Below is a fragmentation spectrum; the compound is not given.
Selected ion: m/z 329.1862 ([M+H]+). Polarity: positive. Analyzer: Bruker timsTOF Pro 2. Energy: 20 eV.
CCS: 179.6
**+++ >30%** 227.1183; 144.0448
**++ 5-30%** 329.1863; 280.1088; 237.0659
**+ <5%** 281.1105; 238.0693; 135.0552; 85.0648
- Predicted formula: C19H24N2O3
- List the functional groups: amide, nitrile, benzene ring, piperidine
- In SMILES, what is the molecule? Cc1cc(C#N)ccc1C(=O)N1CCC(OCC2CCCO2)CC1
